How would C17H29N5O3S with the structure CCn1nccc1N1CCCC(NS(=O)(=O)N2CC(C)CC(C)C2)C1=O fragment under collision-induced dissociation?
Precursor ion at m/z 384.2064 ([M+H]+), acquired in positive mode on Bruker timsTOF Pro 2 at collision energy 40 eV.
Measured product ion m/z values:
Major (> 30 %):
271.087
Moderate (5–30 %):
114.128, 136.088, 151.098, 163.099, 164.119, 179.130, 207.125, 243.055, 243.092
Minor (≤ 5 %):
112.088, 124.087, 162.103, 179.094, 191.129, 215.060
Ion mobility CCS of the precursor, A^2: 190.0
